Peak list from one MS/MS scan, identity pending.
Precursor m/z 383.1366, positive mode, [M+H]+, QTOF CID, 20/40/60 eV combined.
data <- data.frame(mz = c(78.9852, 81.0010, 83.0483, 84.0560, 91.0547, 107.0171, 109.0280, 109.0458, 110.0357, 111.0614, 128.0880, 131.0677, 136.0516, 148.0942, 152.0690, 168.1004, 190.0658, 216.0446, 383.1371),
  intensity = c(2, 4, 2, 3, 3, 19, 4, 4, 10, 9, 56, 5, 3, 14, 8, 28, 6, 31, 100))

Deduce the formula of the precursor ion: C14H22F3N4O3S+. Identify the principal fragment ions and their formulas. 216.0446 C7H10N3O3S+; 168.1004 C7H13F3N+; 152.0690 C6H9F3N+; 148.0942 C7H12F2N+; 131.0677 C7H9F2+; 128.0880 C7H11FN+; 81.0010 CH5O2S+. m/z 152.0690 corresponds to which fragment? C6H9F3N+. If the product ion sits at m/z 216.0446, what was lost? C7H12F3N. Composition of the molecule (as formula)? C14H21F3N4O3S. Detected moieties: sulfone, urea, pyrrolidine, pyrazole, trifluoromethyl. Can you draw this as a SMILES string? CC1(C)C(C(F)(F)F)CCN1C(=O)Nc1ccn(CCS(C)(=O)=O)n1.
